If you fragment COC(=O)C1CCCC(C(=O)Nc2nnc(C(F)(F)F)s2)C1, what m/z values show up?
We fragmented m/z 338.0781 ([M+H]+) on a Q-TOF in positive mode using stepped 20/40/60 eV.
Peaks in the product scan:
mz,intensity
77.039,23
79.055,169
81.070,999
109.066,258
141.092,366
169.087,748
170.000,25
195.979,54
306.053,79
CCS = 167.6
